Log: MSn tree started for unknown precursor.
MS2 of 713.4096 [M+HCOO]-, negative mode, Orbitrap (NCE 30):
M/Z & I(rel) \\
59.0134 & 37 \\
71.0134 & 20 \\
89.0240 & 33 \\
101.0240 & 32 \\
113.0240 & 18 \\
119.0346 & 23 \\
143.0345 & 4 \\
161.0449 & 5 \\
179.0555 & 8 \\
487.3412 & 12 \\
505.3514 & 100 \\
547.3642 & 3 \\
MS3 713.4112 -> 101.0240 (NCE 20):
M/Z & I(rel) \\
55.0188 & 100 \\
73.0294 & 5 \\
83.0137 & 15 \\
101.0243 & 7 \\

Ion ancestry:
C37H61O13- -(C33H56O10)-> C4H5O3-
Which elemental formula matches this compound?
C36H60O11
Best-matching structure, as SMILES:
CC12CCC(C(C)CCC(O)C(C)(C)O)C1(C)CCC13CC14C(O)CC(O)C(C)(C(=O)OC1OC(CO)C(O)C(O)C1O)C4CCC23
